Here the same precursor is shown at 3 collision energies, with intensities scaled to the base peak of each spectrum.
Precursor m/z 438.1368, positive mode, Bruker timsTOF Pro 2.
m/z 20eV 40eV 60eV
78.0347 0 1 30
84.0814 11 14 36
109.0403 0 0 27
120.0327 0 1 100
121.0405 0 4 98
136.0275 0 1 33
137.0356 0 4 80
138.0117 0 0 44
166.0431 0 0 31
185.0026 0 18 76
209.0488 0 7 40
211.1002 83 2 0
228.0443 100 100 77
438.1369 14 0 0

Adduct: [M+H]+
Fragments: 211.1002 C11H16ClN2+, 209.0488 C8H9N4OS+, 138.0117 C5H4N3S+, 121.0405 C6H5N2O+, 84.0814 C5H10N+, 78.0347 C5H4N+
Formula: C19H24ClN5O3S
Smiles: CN(C)S(=O)(=O)c1ccc(NC(=O)N2CCC(Nc3ccc(Cl)cc3)CC2)nc1
